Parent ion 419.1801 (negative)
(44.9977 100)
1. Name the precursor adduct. [M+HCOO]-
2. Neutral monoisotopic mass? 374.1817
3. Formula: C18H25F3N2O3
4. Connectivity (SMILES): CC(O)CN1CCN(C(=O)C(C)(O)c2ccccc2C(F)(F)F)CC1C
5. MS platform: Orbitrap ID-X
6. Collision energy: NCE 60%
